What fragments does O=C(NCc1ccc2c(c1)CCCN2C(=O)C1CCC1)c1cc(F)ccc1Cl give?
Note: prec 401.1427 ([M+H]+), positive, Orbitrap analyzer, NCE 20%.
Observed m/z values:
abundant, > 30 % at m/z 228.1384	146.0960.
less abundant, 5–30 % at m/z 401.1433	216.1383.
low abundance, ≤ 5 % at m/z 314.0740.
